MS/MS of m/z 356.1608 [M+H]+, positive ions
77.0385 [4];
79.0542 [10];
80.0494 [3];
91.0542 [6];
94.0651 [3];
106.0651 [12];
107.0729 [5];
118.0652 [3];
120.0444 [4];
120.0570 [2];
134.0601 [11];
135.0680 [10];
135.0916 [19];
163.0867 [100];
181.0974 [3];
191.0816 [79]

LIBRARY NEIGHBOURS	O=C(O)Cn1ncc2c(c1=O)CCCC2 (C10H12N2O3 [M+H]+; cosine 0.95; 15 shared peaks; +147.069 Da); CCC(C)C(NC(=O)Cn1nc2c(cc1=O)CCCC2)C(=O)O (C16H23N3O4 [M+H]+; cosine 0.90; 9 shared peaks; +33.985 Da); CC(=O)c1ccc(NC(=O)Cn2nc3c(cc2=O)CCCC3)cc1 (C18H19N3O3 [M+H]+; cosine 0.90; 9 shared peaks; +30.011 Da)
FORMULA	C19H21N3O4
FRAGMENTS	191.0816 C10H11N2O2+, 163.0867 C9H11N2O+, 135.0916 C8H11N2+, 135.0680 C8H9NO+, 134.0601 C8H8NO+
DIAGNOSTIC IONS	91.0542 = benzyl/tropylium; 77.0385 = phenyl
SMILES	O=C(Cn1nc2c(cc1=O)CCCC2)NC(Cc1ccccc1)C(=O)O
INSTRUMENT	Orbitrap ID-X, MSn scans merged into one pseudo-MS2
COLLISION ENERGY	stepped or merged NCE 15/20/40/60
